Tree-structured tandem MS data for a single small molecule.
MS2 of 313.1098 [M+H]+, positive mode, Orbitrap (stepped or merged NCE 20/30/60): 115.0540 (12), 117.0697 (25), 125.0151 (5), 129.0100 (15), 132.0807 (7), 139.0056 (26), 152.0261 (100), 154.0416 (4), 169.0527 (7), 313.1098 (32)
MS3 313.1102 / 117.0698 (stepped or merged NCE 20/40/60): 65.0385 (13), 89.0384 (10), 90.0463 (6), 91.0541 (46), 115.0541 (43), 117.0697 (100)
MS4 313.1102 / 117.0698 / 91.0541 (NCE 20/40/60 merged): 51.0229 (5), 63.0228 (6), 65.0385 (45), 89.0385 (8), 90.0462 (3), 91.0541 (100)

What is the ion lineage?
C18H18ClN2O+, minus C9H9ClN2O gives C9H9+, minus C2H2 gives C7H7+
Formula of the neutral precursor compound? C18H17ClN2O. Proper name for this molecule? N'-[(1E)-1-(2-chlorophenyl)ethylidene]-2-phenylcyclopropanecarbohydrazide. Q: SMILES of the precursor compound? CC(=NNC(=O)C1CC1c1ccccc1)c1ccccc1Cl.
